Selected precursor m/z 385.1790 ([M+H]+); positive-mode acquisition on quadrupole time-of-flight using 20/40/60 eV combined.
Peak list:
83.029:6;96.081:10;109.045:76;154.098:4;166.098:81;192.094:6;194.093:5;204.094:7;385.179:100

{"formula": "C19H21FN6O2", "smiles": "O=C(Cn1nc2n(c1=O)CCCCC2)Nc1ccnn1Cc1ccccc1F"}
